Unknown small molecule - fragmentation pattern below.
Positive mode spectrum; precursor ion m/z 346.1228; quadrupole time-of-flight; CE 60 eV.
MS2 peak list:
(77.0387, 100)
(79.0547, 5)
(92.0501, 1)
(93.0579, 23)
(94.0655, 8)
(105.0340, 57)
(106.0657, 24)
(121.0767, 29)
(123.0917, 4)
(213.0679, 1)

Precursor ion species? [M+H]+
What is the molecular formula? C17H19N3O3S
Which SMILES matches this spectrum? Cc1ccc(CNS(=O)(=O)C2CN(C(=O)c3ccccc3)C2)cn1
